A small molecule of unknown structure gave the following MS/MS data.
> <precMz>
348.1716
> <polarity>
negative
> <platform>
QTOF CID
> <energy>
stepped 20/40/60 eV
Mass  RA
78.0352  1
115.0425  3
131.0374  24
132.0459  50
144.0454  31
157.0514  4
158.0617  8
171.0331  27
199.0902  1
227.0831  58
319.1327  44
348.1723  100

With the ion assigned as [M-H]-, the free molecule has mass 348.1716 + 1.0073 = 349.1789.
37 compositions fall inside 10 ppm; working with C21H23N3O2 (-0.4 ppm; RDBE 12).
Subformula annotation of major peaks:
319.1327 C19H17N3O2-, loss of C2H5
227.0831 C13H11N2O2-, loss of C8H11N
171.0331 C10H5NO2-, loss of C11H17N2
158.0617 C10H8NO-, loss of C11H14N2O
144.0454 C9H6NO-, loss of C12H16N2O
132.0459 C8H6NO-, loss of C13H16N2O
131.0374 C8H5NO-, loss of C13H17N2O
We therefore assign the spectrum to CCOc1cccc2[nH]cc(CC(=O)N(Cc3cccnc3)C3CC3)c12, a compound of formula C21H23N3O2.
